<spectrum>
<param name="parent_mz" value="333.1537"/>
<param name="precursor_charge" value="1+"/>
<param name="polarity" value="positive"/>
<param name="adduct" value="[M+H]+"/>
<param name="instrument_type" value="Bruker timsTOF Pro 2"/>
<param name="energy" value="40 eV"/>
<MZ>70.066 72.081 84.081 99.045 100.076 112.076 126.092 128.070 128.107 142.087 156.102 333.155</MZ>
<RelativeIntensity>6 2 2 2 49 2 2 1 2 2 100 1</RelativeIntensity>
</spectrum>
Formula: C14H19F3N4O2
Rdbe: 6
Groups: tertiary amine; morpholine; pyrimidine; trifluoromethyl
Smiles: Cc1cc(C(F)(F)F)nc(NCC23COCCN2CCOC3)n1
